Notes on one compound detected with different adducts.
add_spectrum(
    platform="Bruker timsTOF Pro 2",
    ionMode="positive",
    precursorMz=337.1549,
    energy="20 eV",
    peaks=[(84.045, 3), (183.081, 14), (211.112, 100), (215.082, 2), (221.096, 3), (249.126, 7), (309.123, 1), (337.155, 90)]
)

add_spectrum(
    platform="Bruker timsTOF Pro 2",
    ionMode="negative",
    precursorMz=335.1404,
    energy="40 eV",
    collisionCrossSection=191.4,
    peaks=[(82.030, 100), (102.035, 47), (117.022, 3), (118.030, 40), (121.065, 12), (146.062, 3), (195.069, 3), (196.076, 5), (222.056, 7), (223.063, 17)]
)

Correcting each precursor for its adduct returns 336.1476 from 337.1549 as [M+H]+; 336.1477 from 335.1404 as [M-H]-.
What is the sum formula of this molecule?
C20H20N2O3
Main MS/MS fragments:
from the [M+H]+ precursor, 211.112 C15H15O+; 183.081 C13H11O+
Proposed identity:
N-[(4-ethoxyphenyl)(phenyl)methyl]-4-methyl-1,3-oxazole-5-carboxamide
What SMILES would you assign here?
CCOc1ccc(C(NC(=O)c2ocnc2C)c2ccccc2)cc1
